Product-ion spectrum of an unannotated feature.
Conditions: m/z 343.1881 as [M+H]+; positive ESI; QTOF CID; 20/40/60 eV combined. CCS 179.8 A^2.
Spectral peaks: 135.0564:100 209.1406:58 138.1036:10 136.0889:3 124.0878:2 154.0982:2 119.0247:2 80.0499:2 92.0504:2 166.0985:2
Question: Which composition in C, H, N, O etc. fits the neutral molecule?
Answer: C17H22N6O2
Question: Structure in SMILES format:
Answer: Cc1ccc(NC(=O)N2CCOC(c3ccnc(N(C)C)n3)C2)cn1
